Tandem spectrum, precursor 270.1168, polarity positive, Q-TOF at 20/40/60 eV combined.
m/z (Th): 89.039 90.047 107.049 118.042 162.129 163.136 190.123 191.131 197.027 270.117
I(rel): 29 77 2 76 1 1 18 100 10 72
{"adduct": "[M+H]+", "neutral_mass": "269.1086", "candidate_formulas": "C13H19NO3S (+3.6 ppm), C9H19NO8 (-5.7 ppm), C10H23NO3S2 (-9.0 ppm); 17 CHNOPSFCl formulas within 10 ppm", "formula": "C13H19NO3S", "fragments": "191.131 C12H17NO+, 190.123 C12H16NO+, 118.042 C8H6O+, 90.047 C7H6+, 89.039 C7H5+", "smiles": "CCN(CC)C(=O)c1ccc(CS(C)(=O)=O)cc1"}
